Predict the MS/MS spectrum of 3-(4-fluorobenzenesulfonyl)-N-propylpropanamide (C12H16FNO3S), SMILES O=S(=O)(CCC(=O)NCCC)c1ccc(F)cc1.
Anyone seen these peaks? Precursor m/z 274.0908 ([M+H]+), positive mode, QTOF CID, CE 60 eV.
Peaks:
115.002|1.00,95.030|0.89,142.996|0.45,75.023|0.18,94.995|0.16,71.030|0.09,74.016|0.07,99.025|0.05,114.092|0.05,72.045|0.03,125.994|0.03,73.008|0.02
Ion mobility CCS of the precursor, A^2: 159.1
